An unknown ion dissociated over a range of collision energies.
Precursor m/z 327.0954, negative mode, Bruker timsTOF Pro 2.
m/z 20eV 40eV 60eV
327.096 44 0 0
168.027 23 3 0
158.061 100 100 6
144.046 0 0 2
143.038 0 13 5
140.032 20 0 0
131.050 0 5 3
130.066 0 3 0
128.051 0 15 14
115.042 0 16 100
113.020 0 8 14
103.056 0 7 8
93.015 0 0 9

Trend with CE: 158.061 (C10H8NO-) dominant early, 115.042 (C8H5N-) dominant late.
adduct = [M-H]-
formula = C18H14F2N2O2
smiles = Cn1c(C(=O)NCc2ccc(F)c(F)c2)cc2ccccc2c1=O
name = N-[(3,4-difluorophenyl)methyl]-2-methyl-1-oxo-1,2-dihydroisoquinoline-3-carboxamide
